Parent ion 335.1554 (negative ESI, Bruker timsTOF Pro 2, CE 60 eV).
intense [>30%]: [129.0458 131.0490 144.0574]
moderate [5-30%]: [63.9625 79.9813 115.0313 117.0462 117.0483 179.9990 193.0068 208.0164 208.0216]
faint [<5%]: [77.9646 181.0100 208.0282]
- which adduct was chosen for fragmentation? [M-H]-
- Neutral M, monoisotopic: 336.1620
- Molecular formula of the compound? C16H24N4O2S
- Best-matching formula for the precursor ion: C16H23N4O2S-
- Label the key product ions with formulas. 193.0068 C8H5N2O2S-; 179.9990 C7H4N2O2S-; 129.0458 C8H5N2-; 117.0462 C7H5N2-; 115.0313 C7H3N2-; 79.9813 H2NO2S-; 77.9646 NO2S-; 63.9625 O2S-
- SMILES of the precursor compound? CC1CC(C)CN(CCNc2ccc(S(N)(=O)=O)cc2C#N)C1
